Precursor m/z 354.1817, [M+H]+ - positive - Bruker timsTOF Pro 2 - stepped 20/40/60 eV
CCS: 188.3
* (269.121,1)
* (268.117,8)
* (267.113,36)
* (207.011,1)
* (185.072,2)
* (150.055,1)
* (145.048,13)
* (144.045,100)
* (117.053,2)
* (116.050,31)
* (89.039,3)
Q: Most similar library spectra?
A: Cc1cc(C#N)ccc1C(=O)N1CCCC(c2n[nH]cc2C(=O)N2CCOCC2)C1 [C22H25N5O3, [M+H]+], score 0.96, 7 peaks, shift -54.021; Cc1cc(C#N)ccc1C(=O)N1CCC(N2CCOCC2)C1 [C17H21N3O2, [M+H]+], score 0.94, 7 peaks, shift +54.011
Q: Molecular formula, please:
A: C20H23N3O3
Q: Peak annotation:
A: 267.113 C16H15N2O2+; 144.045 C9H6NO+; 116.050 C8H6N+
Q: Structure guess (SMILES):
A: c1(C(=O)NCC(c2ccc(C)o2)N2CCOCC2)ccc2cc[nH]c2c1
